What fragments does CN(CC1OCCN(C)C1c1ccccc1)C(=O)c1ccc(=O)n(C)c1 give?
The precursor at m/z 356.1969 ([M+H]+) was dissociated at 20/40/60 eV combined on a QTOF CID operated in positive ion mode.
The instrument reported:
High, above 30% of base peak: 136.0401 [C7H6NO2+]	356.1979 [C20H26N3O3+] | Mid, 5-30%: 95.0135 [C5H3O2+]	108.0452 [C6H6NO+]	190.1237 [C12H16NO+] | Low, below 5%: 179.0823 [C9H11N2O2+]	283.1441 [C17H19N2O2+]
